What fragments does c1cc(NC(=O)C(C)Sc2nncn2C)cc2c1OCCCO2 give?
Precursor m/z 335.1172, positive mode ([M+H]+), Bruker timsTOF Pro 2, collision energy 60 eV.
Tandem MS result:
(77.0393 396) = C6H5+
(79.0549 449) = C6H7+
(91.0548 455) = C7H7+
(106.0656 1000) = C7H8N+
(116.0283 225) = C3H6N3S+
(116.0501 134) = C8H6N+
(122.0603 204) = C7H8NO+
(134.0604 836) = C8H8NO+
(142.0438 314) = C5H8N3S+
(148.0398 145) = C8H6NO2+
(162.0556 167) = C9H8NO2+
(192.1026 129) = C11H14NO2+
CCS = 183.2
